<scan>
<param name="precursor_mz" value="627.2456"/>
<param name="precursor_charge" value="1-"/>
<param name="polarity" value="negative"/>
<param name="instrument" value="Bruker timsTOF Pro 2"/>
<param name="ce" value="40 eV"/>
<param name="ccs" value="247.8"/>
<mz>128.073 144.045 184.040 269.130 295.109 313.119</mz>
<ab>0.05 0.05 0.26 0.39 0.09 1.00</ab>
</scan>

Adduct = [2M-H]-
Formula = C17H18N2O4
Fragments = 313.119 C17H17N2O4-; 269.130 C16H17N2O2-; 184.040 C11H6NO2-
Groups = carboxylic acid; amide; benzene ring; pyridine; piperidine
Smiles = O=C(O)C1CCCCN1C(=O)Cn1ccc(=O)c2ccccc21
